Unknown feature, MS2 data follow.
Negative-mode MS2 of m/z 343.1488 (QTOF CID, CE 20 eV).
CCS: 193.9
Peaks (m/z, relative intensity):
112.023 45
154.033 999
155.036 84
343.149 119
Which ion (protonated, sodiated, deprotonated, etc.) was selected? [M-H]-
Molecular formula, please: C19H24N2O2S
Structural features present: amide, benzene ring, thiophene
Which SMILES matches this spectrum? CC(=O)NCc1ccc(C(=O)NC(C)C(C)(C)c2ccccc2)s1
